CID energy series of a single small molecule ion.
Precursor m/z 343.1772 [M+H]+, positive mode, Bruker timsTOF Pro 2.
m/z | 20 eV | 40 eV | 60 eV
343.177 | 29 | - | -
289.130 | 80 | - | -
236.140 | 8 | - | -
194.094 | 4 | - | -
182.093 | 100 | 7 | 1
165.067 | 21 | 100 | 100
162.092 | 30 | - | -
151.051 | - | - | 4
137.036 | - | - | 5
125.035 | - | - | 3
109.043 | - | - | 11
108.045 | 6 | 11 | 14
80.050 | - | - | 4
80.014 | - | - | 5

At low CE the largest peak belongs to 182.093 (C8H12N3O2+); by high CE, 165.067 (C8H9N2O2+) is largest.
Which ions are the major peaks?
289.130 C14H17N4O3+, 182.093 C8H12N3O2+, 165.067 C8H9N2O2+, 162.092 C10H12NO+, 108.045 C6H6NO+
What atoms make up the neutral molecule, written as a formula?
C18H22N4O3
Tentative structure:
Cc1c(C(=O)NCc2ccc(OCC3CC3)nc2)nn2c1OCCC2
Putative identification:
N-{[6-(cyclopropylmethoxy)pyridin-3-yl]methyl}-3-methyl-5H,6H,7H-pyrazolo[3,2-b][1,3]oxazine-2-carboxamide
